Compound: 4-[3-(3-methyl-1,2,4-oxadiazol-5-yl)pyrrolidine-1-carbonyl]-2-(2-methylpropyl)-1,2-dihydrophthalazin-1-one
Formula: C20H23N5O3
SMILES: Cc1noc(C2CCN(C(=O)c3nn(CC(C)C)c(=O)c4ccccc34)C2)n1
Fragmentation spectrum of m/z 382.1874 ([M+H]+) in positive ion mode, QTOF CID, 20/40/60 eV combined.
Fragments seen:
**DOMINANT [>30%]** 229.098 [C13H13N2O2+],130.029 [C8H4NO+],382.188 [C20H24N5O3+],145.040 [C8H5N2O+]
**INTERMEDIATE [5-30%]** 173.035 [C9H5N2O2+],102.034,90.034,117.045 [C7H5N2+],159.056 [C9H7N2O+]
**MINOR [<5%]** 147.056 [C8H7N2O+],154.098 [C7H12N3O+],201.103 [C12H13N2O+]
Collision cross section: 191.6
